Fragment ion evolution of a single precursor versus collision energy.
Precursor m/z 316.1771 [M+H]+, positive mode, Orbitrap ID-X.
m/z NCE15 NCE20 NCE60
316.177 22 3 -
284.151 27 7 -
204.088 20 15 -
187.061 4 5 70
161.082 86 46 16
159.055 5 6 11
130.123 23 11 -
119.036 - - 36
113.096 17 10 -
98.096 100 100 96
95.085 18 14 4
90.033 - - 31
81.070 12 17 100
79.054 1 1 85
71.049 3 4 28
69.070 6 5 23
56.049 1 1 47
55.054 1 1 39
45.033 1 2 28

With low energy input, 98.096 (C6H12N+) is the prominent product ion; with high energy input, 81.070 (C6H9+) is.
What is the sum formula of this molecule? C16H21N5O2. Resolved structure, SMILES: COCCC1(CNC(=O)Nc2cccc(-n3ccnn3)c2)CC1.
